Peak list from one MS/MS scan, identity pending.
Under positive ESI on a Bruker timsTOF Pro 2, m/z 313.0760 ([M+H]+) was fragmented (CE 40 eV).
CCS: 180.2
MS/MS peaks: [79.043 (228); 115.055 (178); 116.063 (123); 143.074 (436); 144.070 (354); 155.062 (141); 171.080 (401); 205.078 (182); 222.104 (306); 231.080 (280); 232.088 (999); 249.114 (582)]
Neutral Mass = 312.0681
Precursor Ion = C15H13N4O2S+
Fragments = 155.062 C10H7N2+; 79.043 C5H5N+
Formula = C15H12N4O2S
Rdbe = 12
Groups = sulfonamide; benzene ring; pyridine
Smiles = O=S(=O)(Nc1ccc(-c2ccccc2)nn1)c1cccnc1
